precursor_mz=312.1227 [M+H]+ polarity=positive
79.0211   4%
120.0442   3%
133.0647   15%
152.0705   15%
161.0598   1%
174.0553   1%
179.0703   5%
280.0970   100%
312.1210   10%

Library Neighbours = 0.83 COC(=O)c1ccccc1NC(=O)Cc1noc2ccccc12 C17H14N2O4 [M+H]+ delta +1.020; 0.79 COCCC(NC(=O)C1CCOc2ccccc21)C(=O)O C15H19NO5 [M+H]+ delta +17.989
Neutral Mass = 311.1158
Candidate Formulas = C6H17F4N7OS (+0.9 ppm), C18H17NO4 (-1.1 ppm), C13H26ClNOS2 (+3.2 ppm), C12H23Cl2N3O2 (-4.2 ppm), C9H16F3N7S (+4.6 ppm); 24 CHNOPSFCl formulas within 5 ppm
Formula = C18H17NO4
Neutral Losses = CH4O (methanol) to 280.0970
Class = Benzene and substituted derivatives
Smiles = COC(=O)c1ccccc1NC(=O)C1COc2ccccc2C1
Instrument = Orbitrap ID-X
Collision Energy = NCE 15%
